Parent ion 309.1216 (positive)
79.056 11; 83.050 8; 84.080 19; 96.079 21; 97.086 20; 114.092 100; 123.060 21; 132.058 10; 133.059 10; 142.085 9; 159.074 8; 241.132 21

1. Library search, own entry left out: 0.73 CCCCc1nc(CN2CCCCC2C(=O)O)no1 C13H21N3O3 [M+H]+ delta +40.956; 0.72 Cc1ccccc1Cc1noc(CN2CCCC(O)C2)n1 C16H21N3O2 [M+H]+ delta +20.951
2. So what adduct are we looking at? [M+Na]+
3. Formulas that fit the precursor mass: C9H18N8OS (-0.2 ppm), C13H19FN2O4 (-1.8 ppm), C16H18N2O3 (+2.2 ppm); 31 CHNOPSFCl formulas within 10 ppm
4. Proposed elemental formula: C16H18N2O3
5. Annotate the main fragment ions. 114.092 C6H12NO+; 96.079 C4H11NNa+; 84.080 C5H10N+
6. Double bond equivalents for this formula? 9
7. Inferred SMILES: CC1(C(=O)O)CCCN1Cc1cc(-c2ccccc2)on1
8. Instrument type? Bruker timsTOF Pro 2
9. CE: 40 eV
10. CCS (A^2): 174.9
